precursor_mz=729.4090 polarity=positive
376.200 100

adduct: [2M+Na]+
neutral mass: 353.2103
formula: C21H27N3O2
instrument: Bruker timsTOF Pro 2
collision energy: 20 eV
ccs: 263.3
